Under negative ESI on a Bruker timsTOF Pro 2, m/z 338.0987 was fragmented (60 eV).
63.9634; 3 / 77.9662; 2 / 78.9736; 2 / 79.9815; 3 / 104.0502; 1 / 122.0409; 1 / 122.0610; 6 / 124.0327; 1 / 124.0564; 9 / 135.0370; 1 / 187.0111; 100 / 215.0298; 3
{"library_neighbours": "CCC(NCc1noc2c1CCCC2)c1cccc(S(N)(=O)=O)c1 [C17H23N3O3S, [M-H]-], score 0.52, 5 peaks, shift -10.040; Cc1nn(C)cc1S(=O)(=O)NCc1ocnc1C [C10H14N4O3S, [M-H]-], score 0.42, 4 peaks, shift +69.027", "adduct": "[M-H]-", "candidate_formulas": "C14H17N3O7 (-2.0 ppm), C15H18FN3O3S (+2.0 ppm), C11H17N9S2 (+3.4 ppm), C12H16F3N3O5 (+5.2 ppm), C10H13N9O5 (+5.9 ppm); 76 CHNOPSFCl formulas within 10 ppm", "formula": "C15H18FN3O3S", "precursor_ion": "C15H17FN3O3S-", "fragments": "187.0111 C7H6FNO2S-; 124.0564 C7H7FN-; 122.0610 C7H8NO-; 79.9815 H2NO2S-; 63.9634 O2S-", "smiles": "NS(=O)(=O)c1ccc(CNCc2noc3c2CCCC3)c(F)c1"}
